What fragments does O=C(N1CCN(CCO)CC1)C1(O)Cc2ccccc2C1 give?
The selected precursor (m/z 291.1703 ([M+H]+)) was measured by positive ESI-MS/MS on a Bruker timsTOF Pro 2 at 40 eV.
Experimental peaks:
Tall [30-100%] | 131.1188 / 133.0657
Medium [5-30%] | 70.0655 / 88.0761 / 105.0708 / 115.0555 / 129.1030 / 157.0981
Collision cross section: 174.4
